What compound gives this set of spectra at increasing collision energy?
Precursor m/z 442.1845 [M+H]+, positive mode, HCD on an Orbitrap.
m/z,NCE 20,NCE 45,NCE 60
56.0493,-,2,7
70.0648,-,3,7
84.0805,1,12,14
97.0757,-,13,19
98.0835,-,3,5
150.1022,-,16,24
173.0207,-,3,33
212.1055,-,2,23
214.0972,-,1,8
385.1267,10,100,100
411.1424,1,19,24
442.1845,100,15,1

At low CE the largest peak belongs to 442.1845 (C23H23F3N5O+); by high CE, 385.1267 (C20H16F3N4O+) is largest.
1. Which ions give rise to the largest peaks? 411.1424 C22H18F3N4O+; 385.1267 C20H16F3N4O+; 212.1055 C12H12N4+; 173.0207 C8H4F3O+; 150.1022 C8H12N3+; 97.0757 C5H9N2+; 84.0805 C5H10N+
2. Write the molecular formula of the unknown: C23H22F3N5O
3. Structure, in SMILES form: CN1CCN(c2ccc(-c3cccc(NC(=O)c4ccc(C(F)(F)F)cc4)c3)nn2)CC1
